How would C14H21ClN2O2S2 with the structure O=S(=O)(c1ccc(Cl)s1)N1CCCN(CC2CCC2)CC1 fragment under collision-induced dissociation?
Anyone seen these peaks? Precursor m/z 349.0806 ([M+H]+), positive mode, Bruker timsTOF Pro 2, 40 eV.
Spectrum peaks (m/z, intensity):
70.066/0.26(C4H8N+) 71.061/0.15 82.066/0.23(C5H8N+) 98.084/0.61(C5H10N2+) 99.092/1.00(C5H11N2+) 110.098/0.14(C7H12N+) 113.107/0.24(C6H13N2+) 135.023/0.23 163.054/0.64 180.919/0.29(C4H2ClO2S2+)
281.017/0.15(C9H14ClN2O2S2+)
CCS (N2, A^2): 175.3
